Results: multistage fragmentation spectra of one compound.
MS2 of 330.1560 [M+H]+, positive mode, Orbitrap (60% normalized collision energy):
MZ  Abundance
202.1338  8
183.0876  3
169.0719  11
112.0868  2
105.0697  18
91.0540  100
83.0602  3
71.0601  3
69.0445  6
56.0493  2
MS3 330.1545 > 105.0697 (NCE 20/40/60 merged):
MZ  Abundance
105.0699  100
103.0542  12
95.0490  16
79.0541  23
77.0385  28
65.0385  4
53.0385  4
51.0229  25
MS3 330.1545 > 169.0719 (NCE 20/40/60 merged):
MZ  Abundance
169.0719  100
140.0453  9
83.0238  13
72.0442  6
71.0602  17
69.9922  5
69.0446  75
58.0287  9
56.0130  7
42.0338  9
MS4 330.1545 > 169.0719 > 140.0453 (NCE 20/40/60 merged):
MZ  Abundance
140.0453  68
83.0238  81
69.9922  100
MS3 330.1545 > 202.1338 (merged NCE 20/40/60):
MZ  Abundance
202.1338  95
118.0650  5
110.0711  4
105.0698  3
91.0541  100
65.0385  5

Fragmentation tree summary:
C16H20N5O3+ -(C8H11N5O3)-> C8H9+
C16H20N5O3+ -(C10H11NO)-> C6H9N4O2+ -(CH3N)-> C5H6N3O2+
FORMULA: C16H19N5O3
SMILES: COc1nc(OC)nc(N2CCN(Cc3ccccc3)C(=O)C2)n1
